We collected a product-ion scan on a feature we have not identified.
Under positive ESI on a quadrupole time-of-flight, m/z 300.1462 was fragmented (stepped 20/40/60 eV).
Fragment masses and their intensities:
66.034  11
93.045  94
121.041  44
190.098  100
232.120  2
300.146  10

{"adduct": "[M+H]+", "formula": "C15H17N5O2", "smiles": "Cc1cnc(C(=O)N2CCCC2c2noc(C3CC3)n2)cn1"}
